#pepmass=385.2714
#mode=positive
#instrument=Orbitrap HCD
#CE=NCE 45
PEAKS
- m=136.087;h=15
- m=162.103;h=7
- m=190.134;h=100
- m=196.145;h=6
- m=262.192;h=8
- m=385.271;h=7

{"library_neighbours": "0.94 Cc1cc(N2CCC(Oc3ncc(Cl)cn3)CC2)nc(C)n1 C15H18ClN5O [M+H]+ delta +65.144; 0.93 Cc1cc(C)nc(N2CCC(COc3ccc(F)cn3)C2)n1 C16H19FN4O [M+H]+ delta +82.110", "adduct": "[M+H]+", "candidate_formulas": "C23H35F3O (+0.3 ppm), C21H32N6O (+0.9 ppm), C18H33FN6O2 (-2.0 ppm), C16H32F4N6 (+4.3 ppm); 14 CHNOPSFCl formulas within 5 ppm", "formula": "C21H32N6O", "fragments": "262.192 C15H24N3O+, 196.145 C10H18N3O+, 190.134 C11H16N3+, 162.103 C9H12N3+, 136.087 C7H10N3+", "groups": "methoxy; piperidine; pyrimidine", "smiles": "CCc1cc(N2CCCC(Nc3cc(COC)nc(C(C)(C)C)n3)C2)ncn1"}
